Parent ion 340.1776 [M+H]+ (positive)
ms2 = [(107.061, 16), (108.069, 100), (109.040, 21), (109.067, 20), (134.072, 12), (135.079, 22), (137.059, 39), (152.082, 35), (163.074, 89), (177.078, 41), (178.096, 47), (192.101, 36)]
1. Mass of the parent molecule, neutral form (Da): 339.1695
2. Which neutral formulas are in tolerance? C18H21N5O2 (+2.4 ppm), C16H26N3O3P (-2.5 ppm), C13H27FN3O4P (-5.9 ppm), C15H22F5N3 (-9.0 ppm); 33 CHNOPSFCl formulas within 10 ppm
3. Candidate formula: C18H21N5O2
4. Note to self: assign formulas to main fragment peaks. 178.096 C9H12N3O+, 177.078 C8H9N4O+, 152.082 C7H10N3O+, 134.072 C7H8N3+, 109.040 C5H5N2O+
5. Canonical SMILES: COc1cncc(N2CCN(C(C)c3nc4ccccc4o3)CC2)n1
6. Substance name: 2-{1-[4-(6-methoxypyrazin-2-yl)piperazin-1-yl]ethyl}-1,3-benzoxazole
7. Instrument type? Bruker timsTOF Pro 2
8. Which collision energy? 60 eV
9. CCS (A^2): 186.8
